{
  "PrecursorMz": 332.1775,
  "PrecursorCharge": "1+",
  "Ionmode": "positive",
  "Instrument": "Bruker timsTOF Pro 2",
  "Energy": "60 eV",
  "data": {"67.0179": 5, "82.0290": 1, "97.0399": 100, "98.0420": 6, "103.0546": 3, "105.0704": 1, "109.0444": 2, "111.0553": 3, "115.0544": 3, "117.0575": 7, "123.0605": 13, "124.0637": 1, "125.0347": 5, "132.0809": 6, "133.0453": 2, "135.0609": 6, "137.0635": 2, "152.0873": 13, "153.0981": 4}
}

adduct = [M+H]+
candidate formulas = C18H22FN3O2 (+1.9 ppm), C11H19F2N9O (+6.5 ppm), C8H26ClN9OS (+9.9 ppm); 37 CHNOPSFCl formulas within 10 ppm
formula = C18H22FN3O2
smiles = CC(C)Cn1[nH]c(CC(=O)N2CCc3ccc(F)cc3C2)cc1=O
